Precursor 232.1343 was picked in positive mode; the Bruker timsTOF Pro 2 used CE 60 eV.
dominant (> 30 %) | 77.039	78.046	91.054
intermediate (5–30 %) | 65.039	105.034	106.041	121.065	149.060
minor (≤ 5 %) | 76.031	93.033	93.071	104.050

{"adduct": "[M+H-H2O]+", "candidate_formulas": "C11H20FNO4 (-0.2 ppm), C7H19N7OS (+1.6 ppm), C14H19NO3 (+4.4 ppm); 8 CHNOPSFCl formulas within 10 ppm", "formula": "C14H19NO3", "fragments": "121.065 C8H9O+, 91.054 C7H7+, 78.046 C6H6+, 77.039 C6H5+, 65.039 C5H5+", "smiles": "N(CC1(CO)CC1)C(=O)c1ccc(OC)cc1C"}
